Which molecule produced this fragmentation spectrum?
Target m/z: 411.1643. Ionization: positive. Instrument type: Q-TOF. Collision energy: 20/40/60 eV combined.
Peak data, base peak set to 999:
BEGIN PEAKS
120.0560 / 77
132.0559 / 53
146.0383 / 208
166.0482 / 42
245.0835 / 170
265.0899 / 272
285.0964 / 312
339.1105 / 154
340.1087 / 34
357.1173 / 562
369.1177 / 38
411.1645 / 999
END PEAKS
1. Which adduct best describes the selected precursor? [M+H]+
2. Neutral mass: 410.1566
3. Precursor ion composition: C19H22F3N4O3+
4. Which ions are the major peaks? 357.1173 C15H16F3N4O3+, 285.0964 C12H12F3N4O+, 265.0899 C12H11F2N4O+, 245.0835 C12H10FN4O+, 120.0560 C6H6N3+
5. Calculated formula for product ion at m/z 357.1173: C15H16F3N4O3+
6. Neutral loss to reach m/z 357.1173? C4H6
7. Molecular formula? C19H21F3N4O3
8. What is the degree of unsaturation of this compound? 10
9. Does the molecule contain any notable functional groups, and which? amide; pyridine; pyrrolidine; trifluoromethyl
10. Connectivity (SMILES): O=C(CCOCC1CC1)N1CCC(c2nc(-c3cccnc3)no2)(C(F)(F)F)C1
